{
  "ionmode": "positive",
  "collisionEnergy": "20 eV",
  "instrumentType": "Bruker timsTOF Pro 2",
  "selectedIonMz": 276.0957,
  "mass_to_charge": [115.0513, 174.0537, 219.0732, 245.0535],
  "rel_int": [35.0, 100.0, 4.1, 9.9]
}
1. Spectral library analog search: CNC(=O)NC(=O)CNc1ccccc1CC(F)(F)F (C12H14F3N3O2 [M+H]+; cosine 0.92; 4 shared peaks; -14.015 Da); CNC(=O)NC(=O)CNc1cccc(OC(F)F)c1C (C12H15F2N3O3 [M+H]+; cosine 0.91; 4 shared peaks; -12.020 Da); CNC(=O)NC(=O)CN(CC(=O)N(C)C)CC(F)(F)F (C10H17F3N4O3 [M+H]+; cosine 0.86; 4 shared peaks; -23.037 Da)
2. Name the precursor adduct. [M+H]+
3. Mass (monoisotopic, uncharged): 275.0882
4. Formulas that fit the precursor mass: C11H12F3N3O2 (+1.0 ppm), C13H16ClF2NO (-1.5 ppm), C7H19FN3O3PS (+5.6 ppm), C9H11F6N3 (+9.8 ppm); 26 CHNOPSFCl formulas within 10 ppm
5. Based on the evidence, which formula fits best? C11H12F3N3O2
6. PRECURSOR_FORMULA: C11H13F3N3O2+
7. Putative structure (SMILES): CNC(=O)NC(=O)CNc1cccc(C(F)(F)F)c1
